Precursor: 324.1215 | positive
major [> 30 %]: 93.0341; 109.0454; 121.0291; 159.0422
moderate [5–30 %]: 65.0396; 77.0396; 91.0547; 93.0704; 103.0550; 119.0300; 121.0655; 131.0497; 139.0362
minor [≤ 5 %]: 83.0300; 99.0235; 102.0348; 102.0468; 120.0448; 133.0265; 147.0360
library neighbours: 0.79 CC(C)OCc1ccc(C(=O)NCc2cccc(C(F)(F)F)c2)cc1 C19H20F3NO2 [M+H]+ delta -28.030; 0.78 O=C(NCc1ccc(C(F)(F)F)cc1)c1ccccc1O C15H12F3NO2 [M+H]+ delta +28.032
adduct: [M+H]+
candidate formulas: C10H16F3N7S (+0.7 ppm), C17H16F3NO2 (+2.8 ppm), C11H18FN3O7 (+4.2 ppm), C12H19F2N3O3S (+8.4 ppm); 53 CHNOPSFCl formulas within 10 ppm
formula: C17H16F3NO2
fragments: 159.0422 C8H6F3+, 131.0497 C9H7O+, 121.0291 C7H5O2+, 93.0704 C7H9+, 91.0547 C7H7+
diagnostic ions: 91.0547 = benzyl/tropylium
smiles: CCOc1ccccc1C(=O)NCc1ccc(C(F)(F)F)cc1
instrument: Bruker timsTOF Pro 2
collision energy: 60 eV
ccs: 175.7
